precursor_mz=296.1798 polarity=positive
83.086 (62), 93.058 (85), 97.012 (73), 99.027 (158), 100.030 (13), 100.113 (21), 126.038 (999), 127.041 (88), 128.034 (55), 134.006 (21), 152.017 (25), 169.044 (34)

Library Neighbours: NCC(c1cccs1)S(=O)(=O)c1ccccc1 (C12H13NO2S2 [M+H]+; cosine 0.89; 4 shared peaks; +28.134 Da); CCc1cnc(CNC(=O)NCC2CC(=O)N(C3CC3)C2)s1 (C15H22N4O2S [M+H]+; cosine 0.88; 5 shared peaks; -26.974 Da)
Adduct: [M+H]+
Neutral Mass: 295.1718
Formula: C15H25N3OS
Groups: tertiary amine; urea; thiophene
Smiles: CN(C)C(CNC(=O)NC(C)(C)C1CC1)c1cccs1
Instrument: Bruker timsTOF Pro 2
Collision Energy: 40 eV
Ccs: 172.1
